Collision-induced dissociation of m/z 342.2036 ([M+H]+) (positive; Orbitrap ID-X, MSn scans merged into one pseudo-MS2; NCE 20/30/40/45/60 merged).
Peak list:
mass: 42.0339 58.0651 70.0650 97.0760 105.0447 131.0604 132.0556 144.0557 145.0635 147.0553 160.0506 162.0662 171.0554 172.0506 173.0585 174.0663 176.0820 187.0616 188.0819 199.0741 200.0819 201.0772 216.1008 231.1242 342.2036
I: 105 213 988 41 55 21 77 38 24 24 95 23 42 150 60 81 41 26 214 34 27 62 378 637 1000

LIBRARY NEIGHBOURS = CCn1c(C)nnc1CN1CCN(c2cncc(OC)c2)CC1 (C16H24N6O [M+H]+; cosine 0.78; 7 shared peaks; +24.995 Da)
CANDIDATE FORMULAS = C17H23N7O (-0.2 ppm), C14H32NO6P (-1.2 ppm), C14H32FN3OS2 (-2.2 ppm), C16H27N3O5 (+3.7 ppm); 15 CHNOPSFCl formulas within 5 ppm
FORMULA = C17H23N7O
PRECURSOR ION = C17H24N7O+
FRAGMENTS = 231.1242 C12H15N4O+, 216.1008 C11H12N4O+, 188.0819 C10H10N3O+, 70.0650 C4H8N+, 58.0651 C3H8N+
SMILES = CC(C)c1n[nH]c(CN2CCN(c3cccc4[nH]c(=O)[nH]c34)CC2)n1
